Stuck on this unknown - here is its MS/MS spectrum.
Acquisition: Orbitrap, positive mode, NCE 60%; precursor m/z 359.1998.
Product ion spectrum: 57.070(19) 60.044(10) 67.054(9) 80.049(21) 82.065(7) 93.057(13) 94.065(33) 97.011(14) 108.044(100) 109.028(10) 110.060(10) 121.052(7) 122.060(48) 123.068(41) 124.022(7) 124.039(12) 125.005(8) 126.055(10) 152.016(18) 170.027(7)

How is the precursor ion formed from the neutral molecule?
[M+H]+
Identify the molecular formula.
C17H30N2O4S
Canonical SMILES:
CC(=O)N1CC2(C1)C(C(=O)NC(C)(C)CC(C)(C)C)CCS2(=O)=O
